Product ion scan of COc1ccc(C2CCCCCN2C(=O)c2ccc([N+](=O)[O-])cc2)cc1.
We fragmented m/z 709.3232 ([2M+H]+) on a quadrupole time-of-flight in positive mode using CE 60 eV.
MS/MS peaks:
**Minor (up to 5%)** 79.054 [C6H7+] / 135.082 [C9H11O+] / 161.097 [C11H13O+] / 167.046 [C7H7N2O3+] / 355.164 [C20H23N2O4+]
**Moderate (5 to 30%)** 81.070 [C6H9+] / 147.082 [C10H11O+] / 179.046 [C8H7N2O3+] / 189.129 [C13H17O+] / 247.108 [C13H15N2O3+]
**Major (over 30%)** 121.065 [C8H9O+] / 150.019 [C7H4NO3+]
